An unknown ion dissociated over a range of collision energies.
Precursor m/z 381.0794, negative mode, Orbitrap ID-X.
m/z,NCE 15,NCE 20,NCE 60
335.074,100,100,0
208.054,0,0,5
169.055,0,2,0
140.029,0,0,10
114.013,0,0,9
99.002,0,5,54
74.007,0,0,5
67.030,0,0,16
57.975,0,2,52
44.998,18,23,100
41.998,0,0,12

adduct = [M+HCOO]-
fragments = 335.074 C15H16ClN4OS-; 99.002 C3H3N2S-; 67.030 C3H3N2-; 41.998 CNO-
formula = C15H17ClN4OS
smiles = Cc1nnc(N2CC(NC(=O)CCc3cccc(Cl)c3)C2)s1
